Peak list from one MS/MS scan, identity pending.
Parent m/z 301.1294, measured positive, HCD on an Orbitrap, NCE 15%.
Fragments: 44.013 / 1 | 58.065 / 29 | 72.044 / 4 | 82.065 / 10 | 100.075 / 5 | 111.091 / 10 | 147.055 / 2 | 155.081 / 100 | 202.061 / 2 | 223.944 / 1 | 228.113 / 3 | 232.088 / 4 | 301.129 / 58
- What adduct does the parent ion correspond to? [M+H]+
- MolecularFormula: C15H16N4O3
- Ring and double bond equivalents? 10
- Molecule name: N-ethyl-1-(5-phenyl-1,3,4-oxadiazole-2-carbonyl)azetidine-3-carboxamide
- Report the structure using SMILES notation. n1nc(-c2ccccc2)oc1C(=O)N1CC(C(=O)NCC)C1
